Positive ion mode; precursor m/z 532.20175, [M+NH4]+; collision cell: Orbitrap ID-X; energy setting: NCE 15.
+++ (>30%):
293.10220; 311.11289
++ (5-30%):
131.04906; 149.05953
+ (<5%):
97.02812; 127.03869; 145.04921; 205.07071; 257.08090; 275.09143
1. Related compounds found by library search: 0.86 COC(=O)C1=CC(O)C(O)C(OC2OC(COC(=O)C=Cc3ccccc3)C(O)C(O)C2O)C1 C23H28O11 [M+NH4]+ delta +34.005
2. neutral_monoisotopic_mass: 514.1686
3. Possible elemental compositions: C17H23FN10O8 (-1.0 ppm), C23H30O13 (-1.4 ppm), C18H29F6N2O6P (+2.3 ppm); 234 CHNOPSFCl formulas within 5 ppm
4. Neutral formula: C23H30O13
5. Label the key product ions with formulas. 311.11289 C15H19O7+, 293.10220 C15H17O6+, 149.05953 C9H9O2+, 131.04906 C9H7O+
6. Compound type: Phenylpropanoids and polyketides > Cinnamic acids and derivatives > Cinnamic acid esters
7. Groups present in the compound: ester; alcohol; glycoside; benzene ring
8. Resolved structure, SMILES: C1(CO)OC(CO)(OC2OC(COC(=O)C=Cc3ccccc3)C(O)C(O)C2O)C(O)C1OC(C)=O
